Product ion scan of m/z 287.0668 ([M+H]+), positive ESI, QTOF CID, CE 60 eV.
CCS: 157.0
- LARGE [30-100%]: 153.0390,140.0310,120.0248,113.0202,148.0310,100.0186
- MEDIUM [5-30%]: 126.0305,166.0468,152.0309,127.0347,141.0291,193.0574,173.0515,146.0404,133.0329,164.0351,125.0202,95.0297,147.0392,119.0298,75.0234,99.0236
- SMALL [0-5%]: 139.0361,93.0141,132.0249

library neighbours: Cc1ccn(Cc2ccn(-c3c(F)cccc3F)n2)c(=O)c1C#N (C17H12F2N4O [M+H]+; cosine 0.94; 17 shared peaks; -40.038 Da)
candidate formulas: C13H16FO2PS (+0.9 ppm), C12H12F2N2O2S (+2.7 ppm), C10H14F3O4P (+4.7 ppm), C9H16F2N2O2S2 (-9.1 ppm); 46 CHNOPSFCl formulas within 10 ppm
formula: C12H12F2N2O2S
smiles: CCS(=O)(=O)Cc1ccn(-c2c(F)cccc2F)n1
